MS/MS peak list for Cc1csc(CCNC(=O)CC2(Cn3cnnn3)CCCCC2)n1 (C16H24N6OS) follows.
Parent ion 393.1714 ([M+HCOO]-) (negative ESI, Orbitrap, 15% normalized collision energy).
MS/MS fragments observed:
major, > 30 %:
44.998, 194.129, 319.159, 347.165 [C16H23N6OS-]
minor, ≤ 5 %:
393.171
